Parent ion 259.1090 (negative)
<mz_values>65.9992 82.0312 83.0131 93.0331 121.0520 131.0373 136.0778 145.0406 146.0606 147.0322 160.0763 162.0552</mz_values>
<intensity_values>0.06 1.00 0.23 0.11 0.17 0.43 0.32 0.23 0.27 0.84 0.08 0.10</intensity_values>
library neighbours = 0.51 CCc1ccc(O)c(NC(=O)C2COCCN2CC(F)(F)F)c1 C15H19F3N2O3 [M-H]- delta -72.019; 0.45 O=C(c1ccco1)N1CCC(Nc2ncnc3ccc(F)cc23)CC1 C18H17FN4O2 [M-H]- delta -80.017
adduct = [M-H]-
formula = C14H16N2O3
fragments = 147.0322 C8H5NO2-; 146.0606 C9H8NO-; 136.0778 C8H10NO-; 131.0373 C8H5NO-; 82.0312 C4H4NO-
groups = amide; phenol; benzene ring
smiles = CCc1ccc(O)c(NC(=O)Cc2cc(C)on2)c1
instrument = Bruker timsTOF Pro 2
collision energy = 60 eV
ccs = 161.4
